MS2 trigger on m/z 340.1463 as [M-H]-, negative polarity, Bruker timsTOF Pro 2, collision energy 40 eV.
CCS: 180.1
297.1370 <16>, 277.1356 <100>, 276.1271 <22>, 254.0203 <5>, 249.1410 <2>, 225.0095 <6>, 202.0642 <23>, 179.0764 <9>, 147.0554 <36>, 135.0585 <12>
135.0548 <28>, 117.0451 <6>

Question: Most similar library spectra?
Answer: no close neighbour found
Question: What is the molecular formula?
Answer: C19H20FN3O2
Question: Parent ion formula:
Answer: C19H19FN3O2-
Question: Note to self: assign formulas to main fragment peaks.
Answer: 276.1271 C18H16N2O-; 202.0642 C10H8N3O2-; 179.0764 C10H10FNO-; 147.0554 C8H7N2O-; 135.0548 C7H7N2O-
Question: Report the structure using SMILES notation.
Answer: C1(Cc2ccc(F)cc2)CCCN1C(=O)c1cccc(NC(N)=O)c1
